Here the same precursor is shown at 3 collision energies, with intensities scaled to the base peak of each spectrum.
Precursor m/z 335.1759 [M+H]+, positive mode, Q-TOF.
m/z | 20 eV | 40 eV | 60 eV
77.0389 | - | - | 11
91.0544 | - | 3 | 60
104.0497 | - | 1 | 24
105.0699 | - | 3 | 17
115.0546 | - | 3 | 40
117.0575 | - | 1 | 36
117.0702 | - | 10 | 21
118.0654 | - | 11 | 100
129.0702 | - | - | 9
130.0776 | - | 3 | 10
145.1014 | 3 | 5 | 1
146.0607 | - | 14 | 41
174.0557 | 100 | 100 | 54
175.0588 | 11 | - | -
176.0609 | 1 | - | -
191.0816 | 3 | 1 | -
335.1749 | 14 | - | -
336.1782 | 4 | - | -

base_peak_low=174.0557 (C10H8NO2+); base_peak_high=118.0654 (C8H8N+)
- Which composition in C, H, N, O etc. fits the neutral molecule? C21H22N2O2
- Write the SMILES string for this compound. c1c(C(=O)NCC2(c3ccccc3C)CC2)ccc2c1CCC(=O)N2
